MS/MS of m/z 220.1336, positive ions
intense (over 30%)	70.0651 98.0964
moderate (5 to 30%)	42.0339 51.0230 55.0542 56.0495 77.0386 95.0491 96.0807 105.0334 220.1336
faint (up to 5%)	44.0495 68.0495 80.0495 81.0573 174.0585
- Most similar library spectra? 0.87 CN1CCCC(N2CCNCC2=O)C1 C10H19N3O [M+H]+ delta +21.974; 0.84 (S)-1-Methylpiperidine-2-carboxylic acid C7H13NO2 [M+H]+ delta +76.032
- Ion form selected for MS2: [M+H]+
- Which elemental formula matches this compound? C13H17NO2
- In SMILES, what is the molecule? CN1CCCC1COC(=O)c1ccccc1
- Common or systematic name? (S)-UFR2709
- Instrument: Orbitrap ID-X, MSn scans merged into one pseudo-MS2
- CE: merged NCE 20/30/40/60
